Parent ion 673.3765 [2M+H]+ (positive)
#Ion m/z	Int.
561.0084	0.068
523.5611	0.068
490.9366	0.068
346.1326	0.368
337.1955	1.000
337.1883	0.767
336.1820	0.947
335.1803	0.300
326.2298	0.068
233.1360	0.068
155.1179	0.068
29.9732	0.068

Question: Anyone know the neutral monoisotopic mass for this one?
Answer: 336.1838
Question: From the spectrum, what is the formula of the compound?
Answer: C21H24N2O2
Question: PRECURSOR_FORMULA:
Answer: C42H49N4O4+
Question: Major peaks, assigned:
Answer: 336.1820 C21H24N2O2+
Question: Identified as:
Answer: 3-[(N-cyclopropyl-3-phenylbutanamido)methyl]benzamide
Question: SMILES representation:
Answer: C(=O)(CC(C)c1ccccc1)N(Cc1cccc(C(N)=O)c1)C1CC1
Question: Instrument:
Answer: Bruker timsTOF Pro 2
Question: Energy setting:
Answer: 20 eV
Question: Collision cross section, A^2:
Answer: 245.7
